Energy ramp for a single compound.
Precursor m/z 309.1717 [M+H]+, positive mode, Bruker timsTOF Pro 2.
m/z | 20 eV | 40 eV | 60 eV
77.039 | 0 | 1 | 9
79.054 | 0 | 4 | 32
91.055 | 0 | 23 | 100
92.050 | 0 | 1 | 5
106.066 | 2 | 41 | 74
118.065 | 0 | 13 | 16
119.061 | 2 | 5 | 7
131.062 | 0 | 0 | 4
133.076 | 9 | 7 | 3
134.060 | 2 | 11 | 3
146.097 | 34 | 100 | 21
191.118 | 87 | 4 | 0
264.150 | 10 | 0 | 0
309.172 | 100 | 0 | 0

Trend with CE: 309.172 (C18H21N4O+) dominant early, 91.055 (C7H7+) dominant late.
{"formula": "C18H20N4O", "smiles": "NC(=O)C(NCCCn1cnc2ccccc21)c1ccccc1"}
